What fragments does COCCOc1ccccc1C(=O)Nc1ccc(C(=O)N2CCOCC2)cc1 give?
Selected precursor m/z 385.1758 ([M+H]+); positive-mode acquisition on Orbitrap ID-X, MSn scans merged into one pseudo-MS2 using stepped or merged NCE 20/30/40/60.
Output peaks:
# mz	Relative intensity	Annotation
59.0490	10	C3H7O+
61.0283	77	C2H5O2+
65.0385	30	C5H5+
91.0541	64	C7H7+
119.0490	64	C8H7O+
121.0282	12	C7H5O2+
147.0439	10	C9H7O2+
179.0703	100	C10H11O3+
197.0808	39
230.1540	11
298.1075	17	C17H16NO4+
385.1756	27	C21H25N2O5+
